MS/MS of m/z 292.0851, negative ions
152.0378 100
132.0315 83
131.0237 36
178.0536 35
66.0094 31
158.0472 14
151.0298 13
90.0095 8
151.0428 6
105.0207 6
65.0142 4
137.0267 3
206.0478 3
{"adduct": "[M-H]-", "formula": "C12H12FN5O3", "fragments": "178.0536 C7H5FN5-, 158.0472 C7H4N5-, 152.0378 C5H3FN5-, 132.0315 C5H2N5-, 131.0237 C5HN5-", "smiles": "C#CC1(CO)OC(n2cnc3c(N)nc(F)nc32)CC1O", "name": "Islatravir", "instrument": "Orbitrap ID-X", "collision_energy": "NCE 60"}
